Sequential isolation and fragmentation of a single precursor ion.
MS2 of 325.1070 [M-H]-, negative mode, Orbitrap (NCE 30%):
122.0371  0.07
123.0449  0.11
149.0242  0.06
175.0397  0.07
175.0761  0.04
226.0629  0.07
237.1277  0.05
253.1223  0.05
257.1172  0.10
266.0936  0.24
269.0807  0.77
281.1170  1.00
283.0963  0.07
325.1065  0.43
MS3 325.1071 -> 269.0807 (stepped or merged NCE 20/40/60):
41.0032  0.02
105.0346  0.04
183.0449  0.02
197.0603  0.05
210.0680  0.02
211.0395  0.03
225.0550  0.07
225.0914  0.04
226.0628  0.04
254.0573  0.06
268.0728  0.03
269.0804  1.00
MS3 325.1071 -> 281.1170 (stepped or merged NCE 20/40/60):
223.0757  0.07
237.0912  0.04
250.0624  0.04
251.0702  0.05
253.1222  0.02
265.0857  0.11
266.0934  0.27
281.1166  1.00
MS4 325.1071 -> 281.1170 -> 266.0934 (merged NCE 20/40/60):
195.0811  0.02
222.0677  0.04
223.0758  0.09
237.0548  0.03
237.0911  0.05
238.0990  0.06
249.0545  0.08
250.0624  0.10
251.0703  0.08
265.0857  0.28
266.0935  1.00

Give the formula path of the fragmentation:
C19H17O5- -(C3H4O)-> C16H13O4-
C19H17O5- -(CO2)-> C18H17O3- -(CH3)-> C17H14O3-
Formula	C19H18O5
Class	Depsides and depsidones
Np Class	Polyketides > Aromatic polyketides > Depsidones
Smiles	CC=C(C)c1cc(O)c(C)c2c1Oc1cc(O)cc(C)c1C(=O)O2
Name	Unguinol
Reported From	Aspergillus unguis
